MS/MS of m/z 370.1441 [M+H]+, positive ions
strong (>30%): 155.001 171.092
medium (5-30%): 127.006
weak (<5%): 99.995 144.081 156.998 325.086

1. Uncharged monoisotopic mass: 369.1356
2. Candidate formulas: C11H22Cl2FN9 (+2.4 ppm), C13H22ClF2N5O3 (-3.0 ppm), C19H20ClN5O (+3.2 ppm); 84 CHNOPSFCl formulas within 10 ppm
3. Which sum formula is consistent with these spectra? C19H20ClN5O
4. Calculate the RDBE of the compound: 12
5. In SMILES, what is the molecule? CC(Nc1ncc(C(=O)N(C)C)cc1Cl)c1cccc(-n2ccnc2)c1
6. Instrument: Bruker timsTOF Pro 2
7. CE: 40 eV
8. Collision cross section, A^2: 183.3
